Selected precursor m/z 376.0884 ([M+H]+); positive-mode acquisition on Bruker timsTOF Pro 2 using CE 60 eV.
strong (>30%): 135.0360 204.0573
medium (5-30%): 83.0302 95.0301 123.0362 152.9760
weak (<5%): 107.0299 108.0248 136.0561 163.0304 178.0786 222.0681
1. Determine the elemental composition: C16H14FN5O3S
2. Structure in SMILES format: CCOC(=O)c1csc(NC(=O)c2nc(C)n(-c3ccc(F)cc3)n2)n1
3. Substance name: ethyl 2-[1-(4-fluorophenyl)-5-methyl-1H-1,2,4-triazole-3-amido]-1,3-thiazole-4-carboxylate
